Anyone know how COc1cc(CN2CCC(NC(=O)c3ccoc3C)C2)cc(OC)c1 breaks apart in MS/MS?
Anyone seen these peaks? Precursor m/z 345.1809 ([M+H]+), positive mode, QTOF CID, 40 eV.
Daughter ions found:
77.039 : 4
91.055 : 7
109.029 : 10
121.065 : 8
151.076 : 100
